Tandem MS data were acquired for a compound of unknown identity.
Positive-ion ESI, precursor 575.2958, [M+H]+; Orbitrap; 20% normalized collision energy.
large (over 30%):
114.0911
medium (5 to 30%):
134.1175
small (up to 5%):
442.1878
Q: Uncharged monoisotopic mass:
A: 574.2890
Q: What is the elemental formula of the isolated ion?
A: C30H43N2O9+
Q: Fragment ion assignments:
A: 134.1175 C6H16NO2+; 114.0911 C6H12NO+
Q: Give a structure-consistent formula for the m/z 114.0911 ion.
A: C6H12NO+
Q: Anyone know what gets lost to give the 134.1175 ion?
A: C24H27NO7
Q: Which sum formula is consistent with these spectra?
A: C30H42N2O9
Q: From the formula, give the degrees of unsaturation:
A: 11
Q: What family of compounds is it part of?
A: Benzenoids > Benzene and substituted derivatives > Benzophenones
Q: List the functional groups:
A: amide; ketone; phenol; methoxy; tertiary amine; benzene ring; morpholine
Q: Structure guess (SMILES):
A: CCc1c(O)cc(O)c(C(=O)c2ccc(OCCN3CCOCC3)c(OC)c2)c1CC(=O)N(CCOC)CCOC
